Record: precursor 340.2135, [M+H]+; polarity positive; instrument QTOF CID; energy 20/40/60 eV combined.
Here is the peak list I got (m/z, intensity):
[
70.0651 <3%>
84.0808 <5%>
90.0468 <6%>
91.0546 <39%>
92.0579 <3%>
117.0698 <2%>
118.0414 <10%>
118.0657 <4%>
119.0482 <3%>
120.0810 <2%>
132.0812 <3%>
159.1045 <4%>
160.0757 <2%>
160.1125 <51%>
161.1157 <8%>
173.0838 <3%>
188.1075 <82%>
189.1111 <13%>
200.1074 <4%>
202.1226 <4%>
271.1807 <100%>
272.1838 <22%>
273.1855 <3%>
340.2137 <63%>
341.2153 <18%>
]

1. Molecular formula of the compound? C19H25N5O
2. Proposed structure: O=C(c1ccc(CN2CCCC2Cn2cncn2)cc1)N1CCCC1
